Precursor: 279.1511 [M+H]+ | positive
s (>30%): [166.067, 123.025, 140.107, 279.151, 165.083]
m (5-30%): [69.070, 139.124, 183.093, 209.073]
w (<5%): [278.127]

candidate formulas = C8H19FN8S (+0.3 ppm), C15H19FN2O2 (+2.8 ppm), C10H20ClFN6 (+5.8 ppm), C10H19F5N2O (+7.4 ppm), C12H23FN2O2S (-9.4 ppm); 14 CHNOPSFCl formulas within 10 ppm
formula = C15H19FN2O2
groups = amide; benzene ring; aryl fluoride
smiles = CC(C)(C=C)C(=O)NCCNC(=O)c1ccc(F)cc1
name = N-{2-[(4-fluorophenyl)formamido]ethyl}-2,2-dimethylbut-3-enamide
instrument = Bruker timsTOF Pro 2
collision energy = 20 eV
ccs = 167.9
